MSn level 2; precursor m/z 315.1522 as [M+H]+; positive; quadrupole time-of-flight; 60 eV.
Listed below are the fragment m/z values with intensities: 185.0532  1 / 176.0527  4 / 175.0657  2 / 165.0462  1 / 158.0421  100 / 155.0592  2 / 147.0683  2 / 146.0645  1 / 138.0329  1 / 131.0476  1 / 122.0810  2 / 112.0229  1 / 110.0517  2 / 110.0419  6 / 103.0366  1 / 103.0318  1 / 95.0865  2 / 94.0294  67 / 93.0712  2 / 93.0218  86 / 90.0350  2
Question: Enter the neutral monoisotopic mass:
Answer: 314.1442
Question: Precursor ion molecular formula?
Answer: C15H21F2N2O3+
Question: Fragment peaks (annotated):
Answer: 158.0421 C7H6F2NO+
Question: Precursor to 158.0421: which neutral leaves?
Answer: C8H15NO2
Question: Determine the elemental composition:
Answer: C15H20F2N2O3
Question: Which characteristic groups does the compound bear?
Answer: amide; pyridine
Question: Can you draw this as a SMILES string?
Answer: c1cc(OCC(F)F)nc(C(=O)NC2CC(C)OC(C)C2)c1
